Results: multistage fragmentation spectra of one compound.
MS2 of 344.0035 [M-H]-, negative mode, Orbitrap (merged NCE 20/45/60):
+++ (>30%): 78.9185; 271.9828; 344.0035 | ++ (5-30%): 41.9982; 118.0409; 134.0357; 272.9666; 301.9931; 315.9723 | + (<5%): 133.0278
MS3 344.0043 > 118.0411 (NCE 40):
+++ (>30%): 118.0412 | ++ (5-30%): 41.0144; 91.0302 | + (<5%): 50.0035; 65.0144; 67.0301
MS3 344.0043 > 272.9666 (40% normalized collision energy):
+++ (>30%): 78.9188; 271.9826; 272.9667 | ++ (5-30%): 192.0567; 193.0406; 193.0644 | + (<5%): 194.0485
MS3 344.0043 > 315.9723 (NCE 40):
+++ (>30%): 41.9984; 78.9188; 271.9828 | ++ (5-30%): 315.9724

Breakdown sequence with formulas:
C15H11BrN3O2- -(C9H7BrO2)-> C6H4N3-
C15H11BrN3O2- -(C3H5NO)-> C12H6BrN2O-
C15H11BrN3O2- -(C2H4)-> C13H7BrN3O2-
Formula	C15H12BrN3O2
Smiles	O=C1CCN(C(=O)c2ccc(Br)cc2)c2cnccc2N1
